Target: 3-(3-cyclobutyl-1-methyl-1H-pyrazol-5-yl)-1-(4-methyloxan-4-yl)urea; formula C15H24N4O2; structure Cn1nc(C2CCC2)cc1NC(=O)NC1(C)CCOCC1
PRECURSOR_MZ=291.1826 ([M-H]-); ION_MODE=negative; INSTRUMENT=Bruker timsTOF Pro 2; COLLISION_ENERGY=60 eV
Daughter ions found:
107.049:100[C7H7O-] 120.056:14[C6H6N3-] 122.072:86[C6H8N3-] 135.080:4 150.103:10[C8H12N3-]
